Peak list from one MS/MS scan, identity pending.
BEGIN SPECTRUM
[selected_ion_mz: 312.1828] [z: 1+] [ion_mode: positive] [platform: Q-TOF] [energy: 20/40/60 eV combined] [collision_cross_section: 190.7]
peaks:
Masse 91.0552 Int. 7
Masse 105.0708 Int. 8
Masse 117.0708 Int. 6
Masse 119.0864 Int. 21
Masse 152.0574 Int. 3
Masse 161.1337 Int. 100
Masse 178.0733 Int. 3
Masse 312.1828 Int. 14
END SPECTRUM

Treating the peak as [M+H]+ leaves a neutral of 312.1828 - 1.0073 = 311.1755 Da.
Within 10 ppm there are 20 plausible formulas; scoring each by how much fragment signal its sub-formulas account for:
C14H22FN5O2 -0.7 ppm, 100%
C17H21N5O +2.9 ppm, 100%
C17H29NS2 +4.4 ppm, 100%
C16H25NO5 +7.2 ppm, 100%
Same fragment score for C17H21N5O and C17H29NS2; reported formula C17H21N5O (error +2.9 ppm, RDBE 10).
Identify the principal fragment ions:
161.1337 C12H17+, loss of C5H5N5O
119.0864 C9H11+, loss of C8H11N5O
117.0708 C9H9+, loss of C8H13N5O
105.0708 C8H9+, loss of C9H13N5O
91.0552 C7H7+, loss of C10H15N5O; benzyl/tropylium
On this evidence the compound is 2-(3-cyano-4H-1,2,4-triazol-4-yl)-N-{1-[4-(2-methylpropyl)phenyl]ethyl}acetamide (C17H21N5O), SMILES CC(C)Cc1ccc(C(C)NC(=O)Cn2cnnc2C#N)cc1.
